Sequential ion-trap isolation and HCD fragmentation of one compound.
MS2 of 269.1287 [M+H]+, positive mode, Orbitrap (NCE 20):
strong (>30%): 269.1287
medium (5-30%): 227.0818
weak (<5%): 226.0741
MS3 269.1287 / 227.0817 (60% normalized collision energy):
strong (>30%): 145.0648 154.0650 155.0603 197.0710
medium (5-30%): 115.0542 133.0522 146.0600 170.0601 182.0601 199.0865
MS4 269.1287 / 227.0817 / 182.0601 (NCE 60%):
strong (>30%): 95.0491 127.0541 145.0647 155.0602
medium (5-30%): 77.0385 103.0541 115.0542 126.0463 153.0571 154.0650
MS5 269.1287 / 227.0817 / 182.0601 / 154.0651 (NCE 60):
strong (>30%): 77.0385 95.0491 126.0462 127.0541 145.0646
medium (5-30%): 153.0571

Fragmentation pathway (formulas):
C16H17N2O2+, minus C3H6 gives C13H11N2O2+, minus CH3NO gives C12H8NO+, minus CO gives C11H8N+
{"formula": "C16H16N2O2", "smiles": "CC(C)Oc1ccccc1-c1cnc2c(c1)CC(=O)N2"}
